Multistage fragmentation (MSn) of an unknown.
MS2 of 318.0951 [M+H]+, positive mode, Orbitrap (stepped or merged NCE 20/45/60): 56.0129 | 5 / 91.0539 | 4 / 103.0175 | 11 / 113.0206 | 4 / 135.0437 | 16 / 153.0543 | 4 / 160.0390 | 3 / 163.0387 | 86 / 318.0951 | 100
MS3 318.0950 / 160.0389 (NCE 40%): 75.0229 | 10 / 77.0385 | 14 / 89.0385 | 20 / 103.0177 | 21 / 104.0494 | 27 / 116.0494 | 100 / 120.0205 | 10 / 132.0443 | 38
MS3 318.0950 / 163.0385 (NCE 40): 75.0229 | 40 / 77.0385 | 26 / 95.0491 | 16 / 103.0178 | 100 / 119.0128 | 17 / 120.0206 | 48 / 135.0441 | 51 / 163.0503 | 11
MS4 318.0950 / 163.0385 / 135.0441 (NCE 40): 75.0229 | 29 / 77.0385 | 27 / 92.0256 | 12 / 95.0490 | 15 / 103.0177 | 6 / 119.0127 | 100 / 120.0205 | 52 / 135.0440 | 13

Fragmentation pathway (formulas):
C14H15F3NO4+, minus C5H9F3O2 gives C9H6NO2+
C14H15F3NO4+, minus C5H8F3NO gives C9H7O3+, minus CO gives C8H7O2+
Formula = C14H14F3NO4
Smiles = c1cc(C(=O)OC)ccc1C(=O)N1CC(OCC(F)(F)F)C1
